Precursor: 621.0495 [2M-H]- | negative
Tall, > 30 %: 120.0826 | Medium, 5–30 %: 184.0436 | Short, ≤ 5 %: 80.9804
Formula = C13H13NO4S2
Fragments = 184.0436 C8H10NO2S-, 120.0826 C8H10N-
Smiles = Cc1ccc(NS(=O)(=O)c2cc(C(=O)O)cs2)cc1C
Name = 5-[(3,4-dimethylphenyl)sulfamoyl]thiophene-3-carboxylic acid
Instrument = Bruker timsTOF Pro 2
Collision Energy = 60 eV
Ccs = 229.6
